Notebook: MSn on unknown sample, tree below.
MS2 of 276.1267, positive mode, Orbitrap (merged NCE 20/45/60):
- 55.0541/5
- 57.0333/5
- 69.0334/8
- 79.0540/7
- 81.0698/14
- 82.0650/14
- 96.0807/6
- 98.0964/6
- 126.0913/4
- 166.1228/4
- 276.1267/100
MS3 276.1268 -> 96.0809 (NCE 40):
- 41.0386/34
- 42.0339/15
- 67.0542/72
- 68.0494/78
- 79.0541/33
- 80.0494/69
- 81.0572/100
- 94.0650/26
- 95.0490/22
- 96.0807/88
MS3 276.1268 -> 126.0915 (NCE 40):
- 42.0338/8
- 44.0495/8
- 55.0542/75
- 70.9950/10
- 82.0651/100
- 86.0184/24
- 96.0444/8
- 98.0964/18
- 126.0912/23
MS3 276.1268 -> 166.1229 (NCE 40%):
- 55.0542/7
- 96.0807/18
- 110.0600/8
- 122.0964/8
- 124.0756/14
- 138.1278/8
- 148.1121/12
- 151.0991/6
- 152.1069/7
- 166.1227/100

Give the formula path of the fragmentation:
C12H22NO4S+ -(C6H12O4S)-> C6H10N+
C12H22NO4S+ -(C5H10O3S)-> C7H12NO+
C12H22NO4S+ -(C2H6O3S)-> C10H16NO+
1. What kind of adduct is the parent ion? [M+H]+
2. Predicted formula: C12H21NO4S
3. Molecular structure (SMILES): CC1(C(=O)N2CCC(CS(C)(=O)=O)CC2)COC1
